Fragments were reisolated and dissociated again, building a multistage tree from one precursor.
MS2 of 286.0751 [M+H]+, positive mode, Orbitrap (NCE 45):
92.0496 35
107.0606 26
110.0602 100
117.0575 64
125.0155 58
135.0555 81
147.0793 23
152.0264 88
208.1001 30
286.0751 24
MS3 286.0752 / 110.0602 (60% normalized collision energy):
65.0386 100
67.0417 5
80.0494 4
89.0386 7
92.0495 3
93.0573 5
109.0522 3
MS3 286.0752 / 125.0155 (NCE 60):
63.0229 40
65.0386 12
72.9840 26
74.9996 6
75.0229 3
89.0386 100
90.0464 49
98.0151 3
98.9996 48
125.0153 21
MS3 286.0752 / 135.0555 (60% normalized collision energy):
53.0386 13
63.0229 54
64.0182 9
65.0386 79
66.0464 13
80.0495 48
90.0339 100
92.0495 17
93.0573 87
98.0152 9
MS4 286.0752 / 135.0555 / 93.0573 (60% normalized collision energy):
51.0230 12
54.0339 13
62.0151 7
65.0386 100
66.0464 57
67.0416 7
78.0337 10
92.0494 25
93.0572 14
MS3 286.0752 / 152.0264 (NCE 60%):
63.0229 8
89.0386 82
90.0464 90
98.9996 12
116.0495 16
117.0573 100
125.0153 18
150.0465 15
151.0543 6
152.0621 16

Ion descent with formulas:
C15H13ClN3O+, minus C7H6N2O gives C8H7ClN+
FORMULA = C15H12ClN3O
NAME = SIRT7 inhibitor 97491
SMILES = c1cc(-c2cnc(Nc3cccc(N)c3)o2)ccc1Cl
